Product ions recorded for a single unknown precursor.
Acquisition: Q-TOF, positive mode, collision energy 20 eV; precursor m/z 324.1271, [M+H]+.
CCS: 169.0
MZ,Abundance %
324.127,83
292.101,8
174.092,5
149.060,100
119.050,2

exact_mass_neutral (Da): 323.1191
Proposed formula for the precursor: C16H22NO4S+
MS2 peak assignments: 292.101 C15H18NO3S+, 174.092 C11H12NO+, 149.060 C9H9O2+
Q: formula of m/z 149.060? C9H9O2+
Identify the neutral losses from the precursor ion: CH4O (methanol) to 292.101
Neutral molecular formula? C16H21NO4S
Sum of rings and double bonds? 7
Which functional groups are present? ester, sulfone, methoxy, tertiary amine, benzene ring
What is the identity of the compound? methyl 2-{[cyclopropyl(1,1-dioxo-1lambda6-thiolan-3-yl)amino]methyl}benzoate
Q: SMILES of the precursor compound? COC(=O)c1ccccc1CN(C1CC1)C1CCS(=O)(=O)C1
